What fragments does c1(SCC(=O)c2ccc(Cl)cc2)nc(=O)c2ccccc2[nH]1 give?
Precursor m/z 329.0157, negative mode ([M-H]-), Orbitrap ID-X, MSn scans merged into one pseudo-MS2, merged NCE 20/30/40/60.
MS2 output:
- 329.0155 ... 18% "C16H10ClN2O2S-"
- 190.0206 ... 100% "C9H6N2OS-"
- 189.0128 ... 5% "C9H5N2OS-"
- 161.0356 ... 17%
- 145.0406 ... 49% "C8H5N2O-"
- 144.0329 ... 5% "C8H4N2O-"
- 116.0381 ... 23% "C7H4N2-"
- 115.0302 ... 3% "C7H3N2-"
- 70.9835 ... 4%
- 41.9984 ... 9% "CNO-"
